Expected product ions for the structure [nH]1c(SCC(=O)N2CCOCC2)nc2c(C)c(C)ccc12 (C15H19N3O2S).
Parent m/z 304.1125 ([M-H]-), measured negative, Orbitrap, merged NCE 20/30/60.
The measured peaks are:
**above 30% of base peak** 176.041 / 189.048 / 217.043 / 304.112
**5-30%** 145.076
**below 5%** 57.975 / 143.061
